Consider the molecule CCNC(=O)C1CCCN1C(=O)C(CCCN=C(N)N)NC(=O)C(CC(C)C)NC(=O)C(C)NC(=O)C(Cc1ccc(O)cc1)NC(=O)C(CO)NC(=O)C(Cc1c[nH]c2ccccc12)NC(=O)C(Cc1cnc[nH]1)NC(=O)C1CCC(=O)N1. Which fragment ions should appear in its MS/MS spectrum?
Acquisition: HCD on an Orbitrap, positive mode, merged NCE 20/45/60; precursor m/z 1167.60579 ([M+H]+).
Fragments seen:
70.06500 33 C4H8N+
110.07148 46 C5H8N3+
143.11793 15 C7H15N2O+
159.09170 47 C10H11N2+
176.08243 38
221.10371 62 C10H13N4O2+
249.09820 100 C11H13N4O3+
